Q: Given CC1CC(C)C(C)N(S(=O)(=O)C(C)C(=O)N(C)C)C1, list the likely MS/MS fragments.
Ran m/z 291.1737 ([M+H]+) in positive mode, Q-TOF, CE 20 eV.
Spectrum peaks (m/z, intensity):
intense, 30-100%: 128.1437 [C8H18N+], 164.0380 [C5H10NO3S+] | moderate, 5-30%: 72.0813 [C4H10N+], 100.0761 [C5H10NO+] | faint, 0-5%: 154.1593, 291.1742 [C13H27N2O3S+]
Ion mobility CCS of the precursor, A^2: 163.8
